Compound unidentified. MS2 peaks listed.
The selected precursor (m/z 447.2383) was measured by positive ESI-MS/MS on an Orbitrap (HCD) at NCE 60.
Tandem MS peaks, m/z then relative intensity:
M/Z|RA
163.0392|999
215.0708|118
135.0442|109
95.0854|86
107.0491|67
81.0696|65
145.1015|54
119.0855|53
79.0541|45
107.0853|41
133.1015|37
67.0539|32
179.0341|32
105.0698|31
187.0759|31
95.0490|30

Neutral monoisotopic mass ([M+H]+): 447.2383 - 1.0073 = 446.2310 Da
Got 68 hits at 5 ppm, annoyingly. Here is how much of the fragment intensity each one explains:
C25H34O7 +1.3 ppm, 100%
C26H30N4O3 -1.7 ppm, 98%
C18H32ClFN8O2 -2.4 ppm, 100%
Tie-break: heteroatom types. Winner C25H34O7 (+1.3 ppm, RDBE 9); runner-up C18H32ClFN8O2 needs more element kinds.
Which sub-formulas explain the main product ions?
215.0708 C13H11O3+, loss of C12H24O4
163.0392 C9H7O3+, loss of C16H28O4
145.1015 C11H13+, loss of C14H22O7
135.0442 C8H7O2+, loss of C17H28O5
119.0855 C9H11+, loss of C16H24O7
107.0491 C7H7O+, loss of C18H28O6
95.0854 C7H11+, loss of C18H24O7
81.0696 C6H9+, loss of C19H26O7
79.0541 C6H7+, loss of C19H28O7
Fragment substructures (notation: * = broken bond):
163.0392 *Cc1c(O)cc(CO)c(C=O)c1*
State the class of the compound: Organoheterocyclic compounds / Benzofurans
Note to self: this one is C1C(O)C(OC(C)=O)C(C)(C)C2CCC(C)C3(Cc4c(O)cc(CO)c(C=O)c4O3)C12C, C25H34O7.
